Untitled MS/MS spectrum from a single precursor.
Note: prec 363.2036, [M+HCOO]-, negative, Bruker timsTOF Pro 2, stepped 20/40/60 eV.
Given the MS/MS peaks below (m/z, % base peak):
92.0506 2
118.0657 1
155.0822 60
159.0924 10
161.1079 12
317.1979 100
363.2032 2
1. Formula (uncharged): C17H26N4O2
2. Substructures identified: amide; aniline nitrogen; urea; benzene ring; pyrrolidine
3. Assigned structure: CC(C)C(=O)NCCNC(=O)N1CCC(Nc2ccccc2)C1
